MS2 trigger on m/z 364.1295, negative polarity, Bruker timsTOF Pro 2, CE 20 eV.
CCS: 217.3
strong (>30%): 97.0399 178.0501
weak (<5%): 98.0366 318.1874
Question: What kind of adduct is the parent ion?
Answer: [M-H]-
Question: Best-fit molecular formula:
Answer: C20H19N3O4
Question: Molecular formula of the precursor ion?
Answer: C20H18N3O4-
Question: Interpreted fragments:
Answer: 178.0501 C9H8NO3-, 97.0399 C4H5N2O-
Question: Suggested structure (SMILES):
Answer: COC(=O)c1cccc(C(=O)NC(Cc2nc(C)no2)c2ccccc2)c1
